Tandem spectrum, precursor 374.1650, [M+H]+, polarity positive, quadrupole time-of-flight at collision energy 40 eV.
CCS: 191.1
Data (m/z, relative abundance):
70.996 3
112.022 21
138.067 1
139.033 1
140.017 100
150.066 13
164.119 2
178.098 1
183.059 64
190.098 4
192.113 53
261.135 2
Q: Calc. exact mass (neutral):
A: 373.1572
Q: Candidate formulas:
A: C18H23N5O2S (+1.3 ppm), C12H26Cl2FN7O (+4.6 ppm), C12H25F2N5O4S (-4.8 ppm); 75 CHNOPSFCl formulas within 10 ppm
Q: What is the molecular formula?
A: C18H23N5O2S
Q: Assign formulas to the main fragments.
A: 192.113 C10H14N3O+, 183.059 C8H11N2OS+, 150.066 C7H8N3O+, 140.017 C6H6NOS+, 112.022 C5H6NS+
Q: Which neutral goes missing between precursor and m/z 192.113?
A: C8H10N2OS
Q: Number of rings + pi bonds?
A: 10
Q: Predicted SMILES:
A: Cc1nc(C)c(C(=O)N2CCOC(c3ccnc(N4CCCC4)n3)C2)s1
